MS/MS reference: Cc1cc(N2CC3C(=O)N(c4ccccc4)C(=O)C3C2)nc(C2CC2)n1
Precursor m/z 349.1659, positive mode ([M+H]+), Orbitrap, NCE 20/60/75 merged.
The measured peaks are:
42.034 40
67.054 44
68.049 52
130.065 173
133.076 50
162.102 128
241.097 54
349.165 999
